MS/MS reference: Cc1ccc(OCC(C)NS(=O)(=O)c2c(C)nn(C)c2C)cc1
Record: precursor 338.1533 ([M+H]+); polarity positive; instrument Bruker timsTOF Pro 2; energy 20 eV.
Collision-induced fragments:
HIGH | 173.039,338.154
MID | 111.092,149.097,164.107,175.035,230.096,281.096
Ion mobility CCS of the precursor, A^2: 171.1
